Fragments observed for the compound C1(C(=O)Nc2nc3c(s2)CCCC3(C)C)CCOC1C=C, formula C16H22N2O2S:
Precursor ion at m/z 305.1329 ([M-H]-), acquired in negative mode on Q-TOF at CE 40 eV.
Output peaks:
strong (>30%): 181.0804 [C9H13N2S-] 305.1339 [C16H21N2O2S-]
medium (5-30%): 97.0659 [C6H9O-] 154.0690 [C8H12NS-] 165.0486 [C8H9N2S-] 165.0666 180.0724 [C9H12N2S-] 278.1223 [C15H20NO2S-] 289.1027 [C15H17N2O2S-]
weak (<5%): 179.0646 [C9H11N2S-] 250.1267 275.1221 [C15H19N2OS-]
Collision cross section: 181.2
